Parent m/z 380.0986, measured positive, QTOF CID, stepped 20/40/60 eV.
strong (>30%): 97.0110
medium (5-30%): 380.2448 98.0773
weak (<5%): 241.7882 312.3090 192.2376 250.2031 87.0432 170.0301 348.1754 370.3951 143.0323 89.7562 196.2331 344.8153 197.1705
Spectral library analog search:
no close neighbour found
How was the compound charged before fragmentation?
[M+H]+
Monoisotopic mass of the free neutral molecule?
379.0912
Which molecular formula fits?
C18H21NO4S2
Major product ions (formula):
97.0110 C5H5S+
Please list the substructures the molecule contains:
amide; sulfone; benzene ring; thiophene
Translate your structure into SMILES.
CCOc1ccccc1C(=O)N(Cc1cccs1)C1CCS(=O)(=O)C1
